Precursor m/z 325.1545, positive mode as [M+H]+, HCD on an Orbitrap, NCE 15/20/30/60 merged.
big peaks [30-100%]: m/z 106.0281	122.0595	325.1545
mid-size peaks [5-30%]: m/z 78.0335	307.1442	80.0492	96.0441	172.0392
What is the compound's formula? C19H20N2O3. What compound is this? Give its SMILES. CCCCN1C(=O)C(O)(CC(=O)c2cccnc2)c2ccccc21. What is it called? 1-butyl-3-hydroxy-3-[2-oxo-2-(pyridin-3-yl)ethyl]-1,3-dihydro-2H-indol-2-one.
